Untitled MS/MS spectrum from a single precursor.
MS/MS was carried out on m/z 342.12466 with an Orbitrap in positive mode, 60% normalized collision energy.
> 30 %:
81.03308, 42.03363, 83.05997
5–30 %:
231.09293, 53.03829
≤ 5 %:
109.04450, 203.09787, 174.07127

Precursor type [M+H]+; M(neutral) = 342.12466 - 1.0073 = 341.1174 Da.
Entry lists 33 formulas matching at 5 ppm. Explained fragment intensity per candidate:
C18H16FN3O3 -0.5 ppm, 100%
C15H17F2N3O4 -3.9 ppm, 100%
C11H13F2N9O2 +4.0 ppm, 100%
Coverage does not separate C18H16FN3O3 from C15H17F2N3O4; the formula is C18H16FN3O3 (-0.5 ppm, RDBE 12).
Annotated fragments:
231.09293 C13H12FN2O+, loss of C5H5NO2
83.05997 C4H7N2+, loss of C14H10FNO3
81.03308 C5H5O+, loss of C13H12FN3O2
53.03829 C4H5+, loss of C14H12FN3O3
42.03363 C2H4N+, loss of C16H13FN2O3
Fragment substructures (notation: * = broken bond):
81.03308 *Cc1ccco1
With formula C18H16FN3O3, the structure that explains the spectrum is CN1C(=O)NC(c2ccc(F)cc2)C2=C1CN(Cc1ccco1)C2=O.
